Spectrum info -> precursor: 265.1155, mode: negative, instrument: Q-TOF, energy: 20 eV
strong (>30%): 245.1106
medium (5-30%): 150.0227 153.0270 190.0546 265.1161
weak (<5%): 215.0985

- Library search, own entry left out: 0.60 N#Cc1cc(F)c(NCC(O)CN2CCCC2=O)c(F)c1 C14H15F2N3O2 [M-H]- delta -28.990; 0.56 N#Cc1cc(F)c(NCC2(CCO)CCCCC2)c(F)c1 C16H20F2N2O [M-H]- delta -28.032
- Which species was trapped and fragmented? [M-H]-
- MONOISOTOPIC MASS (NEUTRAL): 266.1231
- Based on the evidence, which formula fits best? C14H16F2N2O
- Assign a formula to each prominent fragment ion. 245.1106 C14H14FN2O-; 215.0985 C13H12FN2-; 190.0546 C10H7FN2O-; 153.0270 C7H3F2N2-
- Resolved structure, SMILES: CC1(CO)CCCC1Nc1c(F)cc(C#N)cc1F
